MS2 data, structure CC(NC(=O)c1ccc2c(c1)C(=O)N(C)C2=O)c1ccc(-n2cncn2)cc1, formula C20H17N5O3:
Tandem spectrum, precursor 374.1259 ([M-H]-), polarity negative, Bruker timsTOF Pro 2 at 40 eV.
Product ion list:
117.0454 / 13 | 143.0609 / 34 | 144.0566 / 34 | 160.0405 / 100 | 170.0353 / 2 | 171.0656 / 3 | 198.0545 / 8 | 305.0807 / 21 | 331.0857 / 11 | 358.0954 / 3 | 359.1034 / 3
